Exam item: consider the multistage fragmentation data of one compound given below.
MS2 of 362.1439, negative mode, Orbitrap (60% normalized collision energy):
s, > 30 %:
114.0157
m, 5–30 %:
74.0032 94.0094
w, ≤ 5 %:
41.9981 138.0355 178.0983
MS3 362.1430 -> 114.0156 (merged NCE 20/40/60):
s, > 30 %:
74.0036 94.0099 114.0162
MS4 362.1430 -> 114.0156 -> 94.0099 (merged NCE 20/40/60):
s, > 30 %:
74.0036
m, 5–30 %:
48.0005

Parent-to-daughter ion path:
C17H18F2N5O2- -(C12H16N4O2)-> C5H2F2N- -(FH)-> C5HFN-
adduct	[M-H]-
formula	C17H19F2N5O2
smiles	CCn1nc2c(cc1=O)CN(C(=O)NC(C)c1c(F)cncc1F)CC2
